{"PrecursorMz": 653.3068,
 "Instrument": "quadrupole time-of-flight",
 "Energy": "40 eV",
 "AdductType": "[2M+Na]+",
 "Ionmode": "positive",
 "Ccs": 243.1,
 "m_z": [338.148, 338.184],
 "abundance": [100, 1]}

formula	C17H21N3O3
fragments	338.148 C17H21N3NaO3+
